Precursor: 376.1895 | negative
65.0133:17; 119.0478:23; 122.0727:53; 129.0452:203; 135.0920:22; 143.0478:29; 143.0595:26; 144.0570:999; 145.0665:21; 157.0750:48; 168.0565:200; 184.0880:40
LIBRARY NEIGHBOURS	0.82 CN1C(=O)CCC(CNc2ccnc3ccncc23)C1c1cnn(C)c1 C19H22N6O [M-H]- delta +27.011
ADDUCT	[M-H]-
FORMULA	C20H23N7O
FRAGMENTS	184.0880 C11H10N3-; 168.0565 C10H6N3-; 157.0750 C10H9N2-; 144.0570 C8H6N3-; 129.0452 C8H5N2-; 122.0727 C6H8N3-
SMILES	c1(NC2CCN(c3nc(C(=O)NC)nc(C)c3C)C2)ccnc2cnccc12
INSTRUMENT	Bruker timsTOF Pro 2
COLLISION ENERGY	60 eV
CCS	202.7
